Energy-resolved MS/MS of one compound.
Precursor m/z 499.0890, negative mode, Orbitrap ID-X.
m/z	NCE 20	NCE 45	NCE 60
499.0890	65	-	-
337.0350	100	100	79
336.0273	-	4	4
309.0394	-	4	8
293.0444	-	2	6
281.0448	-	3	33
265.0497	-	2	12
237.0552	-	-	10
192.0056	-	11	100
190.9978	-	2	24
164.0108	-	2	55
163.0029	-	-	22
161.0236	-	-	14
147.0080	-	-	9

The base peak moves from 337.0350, C18H9O7-, at the lowest energy to 192.0056, C9H4O5-, at the highest.
PRECURSOR_TYPE: [M-H]-. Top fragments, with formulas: 337.0350 C18H9O7-, 192.0056 C9H4O5-, 190.9978 C9H3O5-, 164.0108 C8H4O4-, 163.0029 C8H3O4-, 161.0236 C9H5O3-. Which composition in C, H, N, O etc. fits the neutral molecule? C24H20O12. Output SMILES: O=c1ccc2ccc(Oc3cc4cc(O)c(OC5OC(CO)C(O)C(O)C5O)cc4oc3=O)cc2o1. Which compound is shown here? demethyldaphnoretin-7-O-glucoside.
